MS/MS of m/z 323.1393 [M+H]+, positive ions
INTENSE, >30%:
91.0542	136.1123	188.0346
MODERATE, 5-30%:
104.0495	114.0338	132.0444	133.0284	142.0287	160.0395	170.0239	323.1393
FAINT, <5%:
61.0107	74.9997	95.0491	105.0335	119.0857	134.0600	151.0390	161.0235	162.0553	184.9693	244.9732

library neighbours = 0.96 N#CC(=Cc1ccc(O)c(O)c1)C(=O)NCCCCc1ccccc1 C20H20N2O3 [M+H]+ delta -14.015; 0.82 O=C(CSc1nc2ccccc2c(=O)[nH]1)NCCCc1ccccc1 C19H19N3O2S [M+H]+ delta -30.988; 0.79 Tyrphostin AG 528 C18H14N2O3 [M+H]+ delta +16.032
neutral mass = 322.1317
formula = C19H18N2O3
precursor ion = C19H19N2O3+
diagnostic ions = 91.0542 = benzyl/tropylium
class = Phenylpropanoids and polyketides > Cinnamic acids and derivatives > Hydroxycinnamic acids and derivatives
groups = amide; phenol; nitrile; benzene ring
smiles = N#CC(=Cc1ccc(O)c(O)c1)C(=O)NCCCc1ccccc1
name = TYRPHOSTIN AG 555
instrument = Orbitrap ID-X
collision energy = NCE 20/30/60 merged
